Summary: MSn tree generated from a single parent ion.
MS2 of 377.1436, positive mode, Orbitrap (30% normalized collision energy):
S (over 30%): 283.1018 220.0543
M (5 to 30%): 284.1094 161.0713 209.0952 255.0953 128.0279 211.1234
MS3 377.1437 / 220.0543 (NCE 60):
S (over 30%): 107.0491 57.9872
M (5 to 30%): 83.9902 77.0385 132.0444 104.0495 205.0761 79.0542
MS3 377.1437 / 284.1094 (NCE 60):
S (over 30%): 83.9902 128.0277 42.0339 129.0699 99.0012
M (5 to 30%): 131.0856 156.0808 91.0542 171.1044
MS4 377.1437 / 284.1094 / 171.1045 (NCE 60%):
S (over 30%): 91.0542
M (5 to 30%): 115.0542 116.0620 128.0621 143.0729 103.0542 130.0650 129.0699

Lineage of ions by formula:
C21H21N4OS+, minus C11H11N gives C10H10N3OS+
Adduct	[M+H-H2O]+
Formula	C21H22N4O2S
Smiles	Nn1c(COc2ccccc2)nnc1SCC(=O)c1ccc2c(c1)CCCC2
